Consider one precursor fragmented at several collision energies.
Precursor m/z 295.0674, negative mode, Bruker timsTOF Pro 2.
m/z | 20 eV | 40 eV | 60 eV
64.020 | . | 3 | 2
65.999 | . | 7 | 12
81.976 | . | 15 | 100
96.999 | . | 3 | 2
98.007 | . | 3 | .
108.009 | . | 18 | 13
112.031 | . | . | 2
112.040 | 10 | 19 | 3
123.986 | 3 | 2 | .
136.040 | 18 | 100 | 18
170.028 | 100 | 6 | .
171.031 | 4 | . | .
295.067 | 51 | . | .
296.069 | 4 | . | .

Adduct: [M-H]-
Fragments: 170.028 C7H8NO2S-
Formula: C12H13FN4O2S
Smiles: CCOC(=O)c1nc(CNc2cc(F)ncn2)sc1C
